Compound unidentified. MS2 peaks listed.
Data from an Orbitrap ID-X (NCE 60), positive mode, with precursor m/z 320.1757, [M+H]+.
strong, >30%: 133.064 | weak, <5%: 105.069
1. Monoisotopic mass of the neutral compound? 319.1685
2. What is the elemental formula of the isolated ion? C20H22N3O+
3. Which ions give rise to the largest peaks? 133.064 C9H9O+
4. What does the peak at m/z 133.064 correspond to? C9H9O+
5. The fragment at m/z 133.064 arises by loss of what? C11H13N3
6. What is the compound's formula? C20H21N3O
7. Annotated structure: Cc1nc2ccccc2n1C1CN(Cc2ccc3c(c2)CCO3)C1
